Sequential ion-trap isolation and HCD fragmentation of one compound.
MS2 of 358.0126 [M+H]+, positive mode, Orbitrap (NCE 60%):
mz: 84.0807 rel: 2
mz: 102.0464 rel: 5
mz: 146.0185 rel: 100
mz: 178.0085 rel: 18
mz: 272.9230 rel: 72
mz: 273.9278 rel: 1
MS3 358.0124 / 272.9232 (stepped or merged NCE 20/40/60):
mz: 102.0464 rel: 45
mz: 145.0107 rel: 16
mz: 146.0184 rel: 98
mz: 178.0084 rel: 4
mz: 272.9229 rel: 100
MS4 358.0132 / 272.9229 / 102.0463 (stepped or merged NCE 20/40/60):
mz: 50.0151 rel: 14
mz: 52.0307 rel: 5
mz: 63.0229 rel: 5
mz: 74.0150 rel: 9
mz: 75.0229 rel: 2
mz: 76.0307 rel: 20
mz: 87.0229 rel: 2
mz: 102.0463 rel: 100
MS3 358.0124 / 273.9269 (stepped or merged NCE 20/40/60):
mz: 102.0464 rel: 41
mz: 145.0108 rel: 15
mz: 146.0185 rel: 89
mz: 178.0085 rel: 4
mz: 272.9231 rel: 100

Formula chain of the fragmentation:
C14H17INS+, minus C5H11N gives C9H6IS+
Q: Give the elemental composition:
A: C14H16INS
Q: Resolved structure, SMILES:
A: C1CCCN(Cc2csc3ccc(I)cc23)C1
Q: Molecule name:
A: 1-[(5-iodo-1-benzothiophen-3-yl)methyl]piperidine
